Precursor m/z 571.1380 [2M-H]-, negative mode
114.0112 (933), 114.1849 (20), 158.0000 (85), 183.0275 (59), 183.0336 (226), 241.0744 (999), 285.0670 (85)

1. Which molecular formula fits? C12H15ClN2O4
2. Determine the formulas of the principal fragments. 241.0744 C11H14ClN2O2-, 183.0336 C8H8ClN2O-, 114.0112 C5H5ClN-
3. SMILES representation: Cn1cc(Cl)cc1C(=O)N1CCOCC1CC(=O)O
4. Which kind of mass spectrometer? Bruker timsTOF Pro 2
5. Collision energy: 60 eV
6. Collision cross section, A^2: 220.6
